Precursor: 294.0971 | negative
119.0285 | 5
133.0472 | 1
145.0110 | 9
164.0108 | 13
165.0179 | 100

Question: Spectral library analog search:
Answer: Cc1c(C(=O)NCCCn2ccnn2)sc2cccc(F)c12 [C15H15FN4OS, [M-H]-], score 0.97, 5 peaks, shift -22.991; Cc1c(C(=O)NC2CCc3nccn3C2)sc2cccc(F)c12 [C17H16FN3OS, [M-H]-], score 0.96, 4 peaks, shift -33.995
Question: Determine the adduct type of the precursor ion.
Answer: [M-H]-
Question: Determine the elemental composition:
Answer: C15H18FNO2S
Question: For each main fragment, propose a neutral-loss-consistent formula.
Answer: 165.0179 C9H6FS-, 164.0108 C9H5FS-, 145.0110 C9H5S-
Question: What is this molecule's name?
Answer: 4-fluoro-N-(4-hydroxy-2-methylbutan-2-yl)-3-methyl-1-benzothiophene-2-carboxamide
Question: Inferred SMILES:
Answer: Cc1c(C(=O)NC(C)(C)CCO)sc2cccc(F)c12
Question: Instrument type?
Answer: Bruker timsTOF Pro 2
Question: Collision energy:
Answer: 40 eV
Question: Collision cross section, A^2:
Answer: 167.8
